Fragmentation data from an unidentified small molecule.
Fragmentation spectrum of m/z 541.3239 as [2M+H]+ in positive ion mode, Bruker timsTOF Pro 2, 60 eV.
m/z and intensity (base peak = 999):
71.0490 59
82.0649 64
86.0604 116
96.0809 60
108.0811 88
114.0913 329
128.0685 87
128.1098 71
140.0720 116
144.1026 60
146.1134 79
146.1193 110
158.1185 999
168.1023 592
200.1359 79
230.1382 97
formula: C13H22N2O4
smiles: C1C(C(=O)N2CC(OC)CC2COC)CN1C(C)=O
name: 1-{3-[(2S,4R)-4-methoxy-2-(methoxymethyl)pyrrolidine-1-carbonyl]azetidin-1-yl}ethan-1-one
